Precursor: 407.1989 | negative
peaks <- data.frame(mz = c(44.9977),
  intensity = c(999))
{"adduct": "[M+HCOO]-", "formula": "C20H27FN2O3", "rdbe": "8", "smiles": "CC(O)C(=O)N1CCN(C(=O)C2(c3ccc(F)cc3)CCCCC2)CC1", "instrument": "Orbitrap ID-X", "collision_energy": "NCE 15/20/60 merged"}
